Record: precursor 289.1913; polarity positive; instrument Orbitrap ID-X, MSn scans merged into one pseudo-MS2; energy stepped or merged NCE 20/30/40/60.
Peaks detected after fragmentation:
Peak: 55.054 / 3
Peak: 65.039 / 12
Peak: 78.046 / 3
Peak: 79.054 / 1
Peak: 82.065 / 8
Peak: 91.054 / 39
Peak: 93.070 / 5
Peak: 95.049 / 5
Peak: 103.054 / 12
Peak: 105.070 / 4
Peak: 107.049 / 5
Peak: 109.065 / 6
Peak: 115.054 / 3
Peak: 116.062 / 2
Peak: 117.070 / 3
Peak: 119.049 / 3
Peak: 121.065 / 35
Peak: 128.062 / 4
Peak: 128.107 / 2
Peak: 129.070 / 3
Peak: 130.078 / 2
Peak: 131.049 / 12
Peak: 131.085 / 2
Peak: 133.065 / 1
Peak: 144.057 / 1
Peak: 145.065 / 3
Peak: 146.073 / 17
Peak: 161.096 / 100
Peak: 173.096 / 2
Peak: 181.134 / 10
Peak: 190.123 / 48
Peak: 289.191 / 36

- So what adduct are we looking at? [M+H]+
- What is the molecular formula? C17H24N2O2
- Compound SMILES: COc1ccccc1C1CCCN1CC(=O)NCC1CC1
